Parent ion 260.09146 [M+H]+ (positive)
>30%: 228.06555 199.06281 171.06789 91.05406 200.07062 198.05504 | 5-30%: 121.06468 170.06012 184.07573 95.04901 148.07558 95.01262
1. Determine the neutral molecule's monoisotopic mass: 259.0845
2. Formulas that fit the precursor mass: C14H13NO4 (-1.1 ppm), C6H15ClFN5O3 (-2.2 ppm), C9H13F4NO3 (+4.0 ppm); 12 CHNOPSFCl formulas within 5 ppm
3. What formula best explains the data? C14H13NO4
4. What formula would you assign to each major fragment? 228.06555 C13H10NO3+; 200.07062 C12H10NO2+; 199.06281 C12H9NO2+; 198.05504 C12H8NO2+; 171.06789 C11H9NO+; 170.06012 C11H8NO+; 121.06468 C8H9O+; 91.05406 C7H7+
5. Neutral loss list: CH4O (methanol) to 228.06555
6. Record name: 1-(2-methoxy-5-methylphenyl)-6-oxo-1,6-dihydropyridine-3-carboxylic acid
7. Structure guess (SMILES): COc1ccc(C)cc1-n1cc(C(=O)O)ccc1=O
8. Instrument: Orbitrap ID-X
9. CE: NCE 60%
